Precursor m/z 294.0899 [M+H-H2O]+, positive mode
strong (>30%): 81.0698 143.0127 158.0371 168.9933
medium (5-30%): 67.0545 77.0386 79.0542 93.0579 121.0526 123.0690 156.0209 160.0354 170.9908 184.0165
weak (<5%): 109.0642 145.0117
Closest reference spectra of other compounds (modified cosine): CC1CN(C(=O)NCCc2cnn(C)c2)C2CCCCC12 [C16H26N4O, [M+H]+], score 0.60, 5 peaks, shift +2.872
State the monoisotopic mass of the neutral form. 311.0924
Possible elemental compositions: C16H14ClN5 (-1.9 ppm), C15H18ClNO4 (+2.4 ppm), C10H18FN3O5S (-6.2 ppm); 49 CHNOPSFCl formulas within 10 ppm
Composition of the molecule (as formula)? C15H18ClNO4
Formula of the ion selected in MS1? C15H17ClNO3+
Assign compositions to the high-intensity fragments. 158.0371 C7H9ClNO+, 143.0127 C9H3O2+, 81.0698 C6H9+
Telltale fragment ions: 77.0386 = phenyl
Structure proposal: COc1ccc(Cl)cc1NC(=O)CC1(C(=O)O)CCCC1
Name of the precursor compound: 1-{[(5-chloro-2-methoxyphenyl)carbamoyl]methyl}cyclopentane-1-carboxylic acid
Instrument: Bruker timsTOF Pro 2
CE: 40 eV
Collision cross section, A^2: 169.6
